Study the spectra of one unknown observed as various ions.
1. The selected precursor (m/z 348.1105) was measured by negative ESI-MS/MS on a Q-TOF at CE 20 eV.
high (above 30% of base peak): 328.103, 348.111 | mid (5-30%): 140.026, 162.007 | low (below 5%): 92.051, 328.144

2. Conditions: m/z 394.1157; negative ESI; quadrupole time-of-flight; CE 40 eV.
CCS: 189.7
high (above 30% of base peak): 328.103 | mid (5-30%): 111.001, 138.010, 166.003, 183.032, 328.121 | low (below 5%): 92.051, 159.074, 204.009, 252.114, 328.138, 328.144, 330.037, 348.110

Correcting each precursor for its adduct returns 349.1178 from 348.1105 as [M-H]-, 349.1175 from 394.1157 as [M+HCOO]-.
formula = C15H19ClF3N3O
fragments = from the [M-H]- precursor, 328.103 C15H17ClF2N3O-
smiles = FC(F)(F)CN1CCC(CNC(=O)NCc2ccc(Cl)cc2)C1
